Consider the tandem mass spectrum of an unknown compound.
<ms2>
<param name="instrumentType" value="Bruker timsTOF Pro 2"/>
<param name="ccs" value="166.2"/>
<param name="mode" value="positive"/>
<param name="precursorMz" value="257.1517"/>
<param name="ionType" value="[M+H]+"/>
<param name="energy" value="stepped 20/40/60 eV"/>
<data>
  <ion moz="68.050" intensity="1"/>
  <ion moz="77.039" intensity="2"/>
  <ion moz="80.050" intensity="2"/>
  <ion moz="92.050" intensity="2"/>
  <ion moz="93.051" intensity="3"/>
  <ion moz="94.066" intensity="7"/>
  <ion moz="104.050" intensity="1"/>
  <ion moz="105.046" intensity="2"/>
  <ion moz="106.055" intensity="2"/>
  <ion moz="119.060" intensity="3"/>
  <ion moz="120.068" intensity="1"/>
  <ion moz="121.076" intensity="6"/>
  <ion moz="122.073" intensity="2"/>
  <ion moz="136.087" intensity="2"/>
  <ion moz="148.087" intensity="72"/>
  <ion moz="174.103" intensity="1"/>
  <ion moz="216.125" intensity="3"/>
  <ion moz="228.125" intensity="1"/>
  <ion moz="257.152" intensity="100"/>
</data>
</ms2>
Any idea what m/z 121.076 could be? C7H9N2+
What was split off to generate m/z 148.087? C5H7N3
What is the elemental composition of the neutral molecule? C13H16N6
Rings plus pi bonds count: 9
Output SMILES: C1(c2cc(N3CC(c4n[nH]c(C)n4)C3)ncn2)CC1
